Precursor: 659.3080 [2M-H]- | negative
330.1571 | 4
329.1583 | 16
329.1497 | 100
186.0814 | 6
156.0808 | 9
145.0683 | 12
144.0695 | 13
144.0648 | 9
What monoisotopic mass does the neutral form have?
330.1580
What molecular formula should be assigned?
C18H22N2O4
Please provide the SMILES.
COC1CC(C(=O)O)N(C(=O)CCc2c[nH]c3c(C)cccc23)C1
Instrument:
Bruker timsTOF Pro 2
Energy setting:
40 eV
Collision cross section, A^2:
243.9
